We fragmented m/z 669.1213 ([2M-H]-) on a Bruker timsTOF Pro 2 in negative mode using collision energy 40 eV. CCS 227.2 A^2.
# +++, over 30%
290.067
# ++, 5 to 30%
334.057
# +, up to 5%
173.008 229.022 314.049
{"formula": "C13H15F2NO5S", "smiles": "Cc1cc(S(=O)(=O)N2CCOCC2CC(=O)O)c(F)cc1F"}
